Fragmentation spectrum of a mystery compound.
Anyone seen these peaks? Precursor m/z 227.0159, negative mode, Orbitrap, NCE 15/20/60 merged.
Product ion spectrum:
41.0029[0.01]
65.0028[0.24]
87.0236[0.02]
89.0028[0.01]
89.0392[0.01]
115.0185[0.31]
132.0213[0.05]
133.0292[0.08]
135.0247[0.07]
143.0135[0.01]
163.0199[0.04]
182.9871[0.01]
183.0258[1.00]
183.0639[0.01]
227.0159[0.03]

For [M-H]- the neutral molecule weighs 227.0159 + 1.0073 = 228.0232.
Formula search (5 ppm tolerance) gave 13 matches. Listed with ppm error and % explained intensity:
C6H11ClFN2O2P +0.5 ppm, 80%
C10H6F2O4 -1.0 ppm, 99%
C5H12N2O4S2 -2.9 ppm, 54%
Formula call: C10H6F2O4 | -1.0 ppm | RDBE 7
Fragment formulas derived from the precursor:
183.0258 C9H5F2O2-, loss of carbon dioxide (CO2)
163.0199 C9H4FO2-, loss of CHFO2
135.0247 C8H4FO-, loss of C2HFO3
133.0292 C8H5O2-, loss of C2F2O2
132.0213 C8H4O2-, loss of C2HF2O2
115.0185 C8H3O-, loss of C2H2F2O3
Fragment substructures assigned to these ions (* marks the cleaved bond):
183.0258 *c1cc2ccc(OC(F)F)cc2o1
133.0292 *Oc1ccc2cc(*)oc2c1
132.0213 *Oc1ccc2cc(*)oc2c1
115.0185 *c1ccc2cc(*)oc2c1
Answer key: 6-(difluoromethoxy)-1-benzofuran-2-carboxylic acid (C10H6F2O4); SMILES C(F)(F)Oc1ccc2cc(C(=O)O)oc2c1
